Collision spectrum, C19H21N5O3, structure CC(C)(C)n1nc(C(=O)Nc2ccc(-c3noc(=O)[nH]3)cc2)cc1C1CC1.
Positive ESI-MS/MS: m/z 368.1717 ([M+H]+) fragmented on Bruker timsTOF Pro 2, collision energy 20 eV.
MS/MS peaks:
Product m/z	135.056	191.119	312.110
RelativeIntensity	100	7	71
CCS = 202.4
